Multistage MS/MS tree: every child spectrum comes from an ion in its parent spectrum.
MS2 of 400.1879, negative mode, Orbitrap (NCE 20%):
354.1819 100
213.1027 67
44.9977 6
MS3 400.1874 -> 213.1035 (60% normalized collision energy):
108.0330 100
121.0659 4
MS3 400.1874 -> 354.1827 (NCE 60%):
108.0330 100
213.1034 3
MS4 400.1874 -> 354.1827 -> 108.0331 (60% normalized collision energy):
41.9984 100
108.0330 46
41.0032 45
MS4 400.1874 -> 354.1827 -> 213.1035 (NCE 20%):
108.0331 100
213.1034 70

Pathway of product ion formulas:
C21H26N3O5- -(C8H13NO4)-> C13H13N2O-
C21H26N3O5- -(CH2O2)-> C20H24N3O3- -(C15H20NO2)-> C5H4N2O-
C21H26N3O5- -(CH2O2)-> C20H24N3O3- -(C7H11NO2)-> C13H13N2O-
What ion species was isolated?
[M+HCOO]-
Identify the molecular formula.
C20H25N3O3
Tentative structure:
Cc1cccc(Oc2ccc(NC(=O)NC3(C)CCOCC3)cn2)c1C
